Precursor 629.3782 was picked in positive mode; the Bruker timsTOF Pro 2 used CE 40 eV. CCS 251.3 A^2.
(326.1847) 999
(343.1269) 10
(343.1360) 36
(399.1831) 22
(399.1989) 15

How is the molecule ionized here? [2M+Na]+
Predicted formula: C17H25N3O2
Main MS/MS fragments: 326.1847 C17H25N3NaO2+
